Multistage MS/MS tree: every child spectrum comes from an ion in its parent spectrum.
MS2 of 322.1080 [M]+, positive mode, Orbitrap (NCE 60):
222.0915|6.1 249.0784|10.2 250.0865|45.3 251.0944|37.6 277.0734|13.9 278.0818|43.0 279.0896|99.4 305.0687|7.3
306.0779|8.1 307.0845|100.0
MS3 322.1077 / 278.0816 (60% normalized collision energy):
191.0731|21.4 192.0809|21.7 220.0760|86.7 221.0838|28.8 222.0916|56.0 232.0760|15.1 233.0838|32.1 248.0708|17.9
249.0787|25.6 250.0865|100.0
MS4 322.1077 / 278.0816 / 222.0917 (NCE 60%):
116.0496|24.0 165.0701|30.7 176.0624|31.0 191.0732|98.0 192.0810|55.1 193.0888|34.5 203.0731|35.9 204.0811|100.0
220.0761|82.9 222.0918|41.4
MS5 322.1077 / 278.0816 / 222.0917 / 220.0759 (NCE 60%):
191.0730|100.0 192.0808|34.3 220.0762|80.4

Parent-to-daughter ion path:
C19H16NO4+, minus C2H4O gives C17H12NO3+, minus C2O2 gives C15H12NO+, minus H2 gives C15H10NO+
FORMULA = C19H16NO4+
SMILES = COc1cc2c(cc1O)CC[n+]1cc3c4c(ccc3cc1-2)OCO4
NAME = Groenlandicine
